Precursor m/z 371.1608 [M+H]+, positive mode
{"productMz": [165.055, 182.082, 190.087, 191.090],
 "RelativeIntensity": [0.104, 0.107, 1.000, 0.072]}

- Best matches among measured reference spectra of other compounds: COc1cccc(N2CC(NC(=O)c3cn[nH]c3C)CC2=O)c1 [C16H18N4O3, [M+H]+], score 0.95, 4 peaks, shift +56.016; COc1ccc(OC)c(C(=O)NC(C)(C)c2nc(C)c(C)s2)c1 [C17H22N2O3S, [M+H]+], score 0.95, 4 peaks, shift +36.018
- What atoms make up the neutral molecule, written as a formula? C20H22N2O5
- Annotate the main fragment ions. 190.087 C11H12NO2+, 182.082 C9H12NO3+, 165.055 C9H9O3+
- Name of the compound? 2,5-dimethoxy-N-{1-[4-(2-oxo-1,3-oxazolidin-3-yl)phenyl]ethyl}benzamide
- Report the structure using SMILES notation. COc1ccc(OC)c(C(=O)NC(C)c2ccc(N3CCOC3=O)cc2)c1
- Which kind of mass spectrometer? Bruker timsTOF Pro 2
- Which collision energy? 20 eV
- Collision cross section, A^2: 194.4
